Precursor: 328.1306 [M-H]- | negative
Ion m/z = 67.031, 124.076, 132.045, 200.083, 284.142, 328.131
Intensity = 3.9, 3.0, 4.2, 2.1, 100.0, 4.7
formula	C17H19N3O4
precursor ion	C17H18N3O4-
neutral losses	CO2 (carbon dioxide) to 284.142
smiles	C1(n2ccc(C(=O)Nc3cccc(CC(=O)O)c3)n2)CCOCC1
instrument	Bruker timsTOF Pro 2
collision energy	20/40/60 eV combined
ccs	181.6
